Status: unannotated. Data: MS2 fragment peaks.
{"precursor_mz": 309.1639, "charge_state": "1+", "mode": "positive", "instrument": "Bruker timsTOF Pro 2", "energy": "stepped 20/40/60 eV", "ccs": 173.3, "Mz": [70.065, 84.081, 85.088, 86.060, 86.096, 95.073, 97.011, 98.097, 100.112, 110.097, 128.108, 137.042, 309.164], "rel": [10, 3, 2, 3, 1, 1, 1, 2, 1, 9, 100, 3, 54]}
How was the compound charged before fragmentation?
[M+H]+
Note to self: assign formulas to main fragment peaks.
128.108 C7H14NO+; 110.097 C7H12N+; 84.081 C5H10N+; 70.065 C4H8N+
Signature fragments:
70.065 = pyrrolinium (proline/pyrrolidine immonium)
Elemental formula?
C16H24N2O2S
RDB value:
6
Q: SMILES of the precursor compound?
CC1CN(CC(=O)N2CCCC2c2cccs2)CC(C)O1
